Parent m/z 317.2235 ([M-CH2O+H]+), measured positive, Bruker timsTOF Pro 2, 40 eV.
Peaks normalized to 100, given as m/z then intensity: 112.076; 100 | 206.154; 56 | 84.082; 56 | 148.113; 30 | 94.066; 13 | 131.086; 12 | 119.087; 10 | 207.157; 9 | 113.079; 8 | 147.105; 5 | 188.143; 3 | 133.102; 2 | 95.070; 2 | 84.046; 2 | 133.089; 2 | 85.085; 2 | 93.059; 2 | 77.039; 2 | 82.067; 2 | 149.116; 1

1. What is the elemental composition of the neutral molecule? C20H30N2O3
2. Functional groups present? amide; tertiary amine; benzene ring; piperidine
3. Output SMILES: Cc1cccc(C)c1OCCN1CCC(C2OCCC2C(N)=O)CC1
